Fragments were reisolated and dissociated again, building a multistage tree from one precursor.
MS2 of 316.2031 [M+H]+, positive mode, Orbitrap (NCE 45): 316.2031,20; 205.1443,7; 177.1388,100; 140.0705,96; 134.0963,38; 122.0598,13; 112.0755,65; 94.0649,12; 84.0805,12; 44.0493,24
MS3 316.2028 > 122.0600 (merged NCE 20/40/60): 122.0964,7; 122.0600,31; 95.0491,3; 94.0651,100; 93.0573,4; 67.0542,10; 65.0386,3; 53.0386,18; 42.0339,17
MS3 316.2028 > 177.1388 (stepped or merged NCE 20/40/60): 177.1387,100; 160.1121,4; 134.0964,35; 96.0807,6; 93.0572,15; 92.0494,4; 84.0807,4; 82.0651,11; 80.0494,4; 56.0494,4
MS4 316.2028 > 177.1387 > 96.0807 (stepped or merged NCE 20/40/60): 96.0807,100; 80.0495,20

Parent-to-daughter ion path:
C18H26N3O2+ -(C11H18N2O)-> C7H8NO+
C18H26N3O2+ -(C7H9NO2)-> C11H17N2+ -(C5H7N)-> C6H10N+
Q: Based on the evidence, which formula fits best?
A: C18H25N3O2
Q: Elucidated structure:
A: CN1CCC(C(=O)N2CCC(Cc3cccnc3)CC2)CC1=O
